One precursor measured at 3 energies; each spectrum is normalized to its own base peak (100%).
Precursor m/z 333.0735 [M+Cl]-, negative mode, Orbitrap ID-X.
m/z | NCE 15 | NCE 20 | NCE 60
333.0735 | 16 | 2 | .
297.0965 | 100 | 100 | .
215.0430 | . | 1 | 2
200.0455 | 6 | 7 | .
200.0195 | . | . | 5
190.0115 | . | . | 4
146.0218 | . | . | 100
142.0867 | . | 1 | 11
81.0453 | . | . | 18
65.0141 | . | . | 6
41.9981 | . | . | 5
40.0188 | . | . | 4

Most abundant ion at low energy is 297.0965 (C13H12F3N4O-); at high energy it is 146.0218 (C6H3F3N-).
1. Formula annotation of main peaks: 297.0965 C13H12F3N4O-; 146.0218 C6H3F3N-; 81.0453 C4H5N2-
2. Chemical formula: C13H13F3N4O
3. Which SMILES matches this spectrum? c1cc(C(C)NC(=O)c2cc(C)[nH]n2)cnc1C(F)(F)F
